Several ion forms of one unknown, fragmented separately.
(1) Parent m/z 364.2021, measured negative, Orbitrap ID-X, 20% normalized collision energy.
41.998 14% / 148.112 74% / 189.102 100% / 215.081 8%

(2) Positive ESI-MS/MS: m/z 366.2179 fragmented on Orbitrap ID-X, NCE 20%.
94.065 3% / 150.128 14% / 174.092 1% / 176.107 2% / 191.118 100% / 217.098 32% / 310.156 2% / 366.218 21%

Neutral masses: 365.2094 from 364.2021 as [M-H]-, 365.2106 from 366.2179 as [M+H]+.
- Deduce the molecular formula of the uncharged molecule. C22H27N3O2
- Assign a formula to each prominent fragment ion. from the [M+H]+ precursor, 217.098 C12H13N2O2+; 191.118 C11H15N2O+; 150.128 C10H16N+; 94.065 C6H8N+
- Structure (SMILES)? CC(C)(C)c1ccc(NC(=O)NCC2CC(=O)N(c3ccccc3)C2)cc1
